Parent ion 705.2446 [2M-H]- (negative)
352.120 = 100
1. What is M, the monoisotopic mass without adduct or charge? 353.1263
2. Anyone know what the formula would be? C20H19NO5
3. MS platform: Bruker timsTOF Pro 2
4. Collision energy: 20 eV
5. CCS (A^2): 255.5
